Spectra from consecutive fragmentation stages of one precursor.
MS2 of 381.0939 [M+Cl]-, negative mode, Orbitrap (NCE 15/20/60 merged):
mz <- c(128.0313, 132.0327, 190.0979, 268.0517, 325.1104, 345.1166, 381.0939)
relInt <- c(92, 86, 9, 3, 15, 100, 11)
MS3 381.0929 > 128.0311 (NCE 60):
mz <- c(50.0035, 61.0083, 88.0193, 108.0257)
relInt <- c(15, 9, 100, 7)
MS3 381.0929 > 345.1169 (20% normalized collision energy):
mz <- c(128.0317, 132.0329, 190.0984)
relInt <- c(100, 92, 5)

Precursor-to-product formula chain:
C17H16ClF2N4O2- -(C11H12ClN3O2)-> C6H4F2N-
C17H16ClF2N4O2- -(ClH)-> C17H15F2N4O2-
Molecular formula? C17H16F2N4O2. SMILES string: c1(NC(=O)Nc2c(F)cccc2F)ccc2onc(CN(C)C)c2c1.
